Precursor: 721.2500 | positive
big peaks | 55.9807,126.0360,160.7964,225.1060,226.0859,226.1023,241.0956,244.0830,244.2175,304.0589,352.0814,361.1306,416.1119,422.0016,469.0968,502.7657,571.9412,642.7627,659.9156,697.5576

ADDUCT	[2M+H]+
FORMULA	C19H21ClN2O3
PRECURSOR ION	C38H43Cl2N4O6+
FRAGMENTS	361.1306 C19H22ClN2O3+, 226.0859 C14H12NO2+
SMILES	COc1cc(C(=O)Nc2cc(C(=O)NC(C)C)ccc2Cl)ccc1C
INSTRUMENT	Bruker timsTOF Pro 2
COLLISION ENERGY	60 eV
CCS	254.2
